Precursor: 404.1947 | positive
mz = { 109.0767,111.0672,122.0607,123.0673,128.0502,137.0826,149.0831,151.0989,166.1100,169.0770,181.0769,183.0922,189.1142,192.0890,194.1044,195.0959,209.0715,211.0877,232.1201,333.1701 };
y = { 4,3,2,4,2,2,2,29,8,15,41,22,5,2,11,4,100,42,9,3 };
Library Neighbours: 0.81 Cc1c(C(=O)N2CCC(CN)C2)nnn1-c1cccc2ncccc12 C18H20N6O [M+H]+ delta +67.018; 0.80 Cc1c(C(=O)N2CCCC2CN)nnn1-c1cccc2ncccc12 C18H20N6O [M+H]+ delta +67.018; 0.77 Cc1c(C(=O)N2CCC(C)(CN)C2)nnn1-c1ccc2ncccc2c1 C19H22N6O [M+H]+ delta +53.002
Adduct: [M+H]+
Candidate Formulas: C20H21N9O (+1.3 ppm), C19H28F3N3OS (-7.7 ppm), C18H31Cl2N5O (-7.8 ppm), C14H25F4N5O4 (+7.8 ppm); 92 CHNOPSFCl formulas within 10 ppm
Formula: C20H21N9O
Fragments: 194.1044 C8H12N5O+; 166.1100 C7H12N5+; 151.0989 C7H11N4+
Smiles: Cc1c(C(=O)N2CCC(c3nnc(N)[nH]3)CC2)nnn1-c1cccc2cccnc12
Instrument: Bruker timsTOF Pro 2
Collision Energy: 40 eV
Ccs: 197.5
